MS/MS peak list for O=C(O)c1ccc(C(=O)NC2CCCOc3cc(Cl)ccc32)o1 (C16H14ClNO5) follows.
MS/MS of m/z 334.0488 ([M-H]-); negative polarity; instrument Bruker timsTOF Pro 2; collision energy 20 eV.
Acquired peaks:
109.018 10.8%; 110.026 17.4%; 179.027 2.0%; 231.009 3.9%; 248.051 2.7%; 262.064 3.9%; 290.060 100.0%
CCS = 186.6
